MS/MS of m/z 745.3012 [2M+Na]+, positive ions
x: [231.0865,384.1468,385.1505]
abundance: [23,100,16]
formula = C17H23N5O2S
instrument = Bruker timsTOF Pro 2
collision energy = stepped 20/40/60 eV
ccs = 257.4
